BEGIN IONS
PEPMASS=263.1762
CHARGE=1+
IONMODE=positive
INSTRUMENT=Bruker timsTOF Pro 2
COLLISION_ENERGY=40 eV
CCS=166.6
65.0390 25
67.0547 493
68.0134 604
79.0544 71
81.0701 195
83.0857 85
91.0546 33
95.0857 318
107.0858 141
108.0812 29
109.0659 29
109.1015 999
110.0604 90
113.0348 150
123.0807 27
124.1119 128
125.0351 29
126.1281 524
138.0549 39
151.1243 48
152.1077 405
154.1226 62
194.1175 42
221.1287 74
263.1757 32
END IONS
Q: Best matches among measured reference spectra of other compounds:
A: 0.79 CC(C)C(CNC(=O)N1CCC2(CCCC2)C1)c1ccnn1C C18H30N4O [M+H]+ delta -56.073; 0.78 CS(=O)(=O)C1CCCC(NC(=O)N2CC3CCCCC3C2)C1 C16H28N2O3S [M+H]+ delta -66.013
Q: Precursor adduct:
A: [M+H]+
Q: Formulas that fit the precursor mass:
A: C12H23FN2O3 (-1.3 ppm), C15H22N2O2 (+3.0 ppm), C14H27ClO2 (-3.9 ppm), C8H19FN8O (+8.9 ppm); 8 CHNOPSFCl formulas within 10 ppm
Q: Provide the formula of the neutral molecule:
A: C15H22N2O2
Q: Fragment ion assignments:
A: 152.1077 C9H14NO+, 126.1281 C8H16N+, 109.1015 C8H13+, 107.0858 C8H11+, 95.0857 C7H11+, 81.0701 C6H9+, 68.0134 C3H2NO+, 67.0547 C5H7+
Q: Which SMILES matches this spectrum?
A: CC(C)c1cc(C(=O)N2CC3CCCCC3C2)on1
